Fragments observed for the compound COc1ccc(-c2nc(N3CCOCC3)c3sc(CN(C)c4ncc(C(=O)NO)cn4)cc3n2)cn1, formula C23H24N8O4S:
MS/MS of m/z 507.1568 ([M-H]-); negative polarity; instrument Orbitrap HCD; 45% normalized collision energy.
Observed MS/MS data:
341.1061(13%) [C17H17N4O2S-]
166.0491(35%)
151.0264(7%) [C5H3N4O2-]
149.0466(11%) [C6H5N4O-]
108.0200(9%) [C4H2N3O-]
57.9930(100%) [CNO2-]
